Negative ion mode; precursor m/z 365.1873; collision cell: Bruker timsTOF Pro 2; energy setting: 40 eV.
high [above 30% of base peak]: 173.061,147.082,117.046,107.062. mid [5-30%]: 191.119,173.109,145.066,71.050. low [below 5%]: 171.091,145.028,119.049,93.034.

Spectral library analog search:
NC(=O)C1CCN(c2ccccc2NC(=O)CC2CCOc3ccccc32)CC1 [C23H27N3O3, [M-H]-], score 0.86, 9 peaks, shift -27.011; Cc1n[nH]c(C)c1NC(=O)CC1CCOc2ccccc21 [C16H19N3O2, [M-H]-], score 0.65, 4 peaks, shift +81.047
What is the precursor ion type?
[M-H]-
Mass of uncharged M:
366.1943
Elemental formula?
C22H26N2O3
m/z 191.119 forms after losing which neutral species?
C11H10O2
What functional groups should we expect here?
amide, alcohol, aniline nitrogen, benzene ring, piperidine
Annotated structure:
O=C(CC1CCOc2ccccc21)Nc1ccccc1N1CCC(O)CC1
